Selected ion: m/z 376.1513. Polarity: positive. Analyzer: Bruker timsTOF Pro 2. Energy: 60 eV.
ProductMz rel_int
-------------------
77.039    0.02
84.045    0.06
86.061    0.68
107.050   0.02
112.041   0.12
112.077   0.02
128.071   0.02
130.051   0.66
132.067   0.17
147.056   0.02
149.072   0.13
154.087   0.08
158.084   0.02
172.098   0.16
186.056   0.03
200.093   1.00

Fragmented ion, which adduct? [M+H]+
Formula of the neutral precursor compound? C18H21N3O6
Putative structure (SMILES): c1cc(OC)ccc1-c1noc(CCCC(=O)N2CCOC(C(=O)O)C2)n1
Compound: 4-{4-[3-(4-methoxyphenyl)-1,2,4-oxadiazol-5-yl]butanoyl}morpholine-2-carboxylic acid
